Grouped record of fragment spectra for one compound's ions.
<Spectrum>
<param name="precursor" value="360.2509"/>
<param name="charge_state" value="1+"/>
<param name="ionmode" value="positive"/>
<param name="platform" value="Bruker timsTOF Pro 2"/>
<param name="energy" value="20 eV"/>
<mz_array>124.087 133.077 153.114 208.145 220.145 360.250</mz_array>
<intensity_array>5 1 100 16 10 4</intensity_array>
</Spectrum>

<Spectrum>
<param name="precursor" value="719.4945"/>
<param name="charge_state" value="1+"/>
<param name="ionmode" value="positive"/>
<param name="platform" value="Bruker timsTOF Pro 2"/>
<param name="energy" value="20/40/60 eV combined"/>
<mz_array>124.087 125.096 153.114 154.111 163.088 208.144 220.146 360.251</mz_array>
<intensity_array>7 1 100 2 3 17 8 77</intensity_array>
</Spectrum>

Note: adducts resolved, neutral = 359.2436 from 360.2509 as [M+H]+; 359.2436 from 719.4945 as [2M+H]+.
State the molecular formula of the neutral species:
C18H29N7O
Major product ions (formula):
from the [M+H]+ precursor, 220.145 C12H18N3O+, 208.145 C11H18N3O+, 153.114 C7H13N4+, 124.087 C6H10N3+
What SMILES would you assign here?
CCN1C(=O)CCC(CNCc2c(C)nnn2CC)C1c1cnn(C)c1
